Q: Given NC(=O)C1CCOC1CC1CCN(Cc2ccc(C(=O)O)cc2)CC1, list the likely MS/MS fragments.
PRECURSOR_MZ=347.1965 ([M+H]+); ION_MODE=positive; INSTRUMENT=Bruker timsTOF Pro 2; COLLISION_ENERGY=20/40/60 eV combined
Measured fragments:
W, up to 5%:
77.039 [C6H5+], 164.071 [C9H10NO2+], 216.103 [C13H14NO2+], 330.172 [C19H24NO4+]
M, 5 to 30%:
82.066 [C5H8N+]
S, over 30%:
107.050 [C7H7O+], 135.045 [C8H7O2+], 347.198 [C19H27N2O4+]
